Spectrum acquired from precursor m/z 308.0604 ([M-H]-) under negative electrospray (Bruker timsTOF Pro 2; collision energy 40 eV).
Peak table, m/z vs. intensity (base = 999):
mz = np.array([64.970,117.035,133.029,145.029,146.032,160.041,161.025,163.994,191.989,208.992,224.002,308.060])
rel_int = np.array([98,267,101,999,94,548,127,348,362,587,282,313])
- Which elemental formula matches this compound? C14H15NO5S
- Give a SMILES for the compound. O=c1ccc2cc(S(=O)(=O)NCC3CCCO3)ccc2o1
